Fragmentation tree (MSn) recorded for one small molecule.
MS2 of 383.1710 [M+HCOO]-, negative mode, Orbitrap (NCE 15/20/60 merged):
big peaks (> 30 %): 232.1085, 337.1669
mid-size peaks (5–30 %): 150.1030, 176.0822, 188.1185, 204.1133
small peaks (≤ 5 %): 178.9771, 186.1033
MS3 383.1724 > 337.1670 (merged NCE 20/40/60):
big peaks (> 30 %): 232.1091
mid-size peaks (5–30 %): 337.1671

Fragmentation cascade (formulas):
C20H23N4O4- -(CH2O2)-> C19H21N4O2-
Q: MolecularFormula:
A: C19H22N4O2
Q: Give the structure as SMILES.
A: O=C(Nc1cc(C2CCCC2)[nH]n1)C1CC(=O)N(c2ccccc2)C1
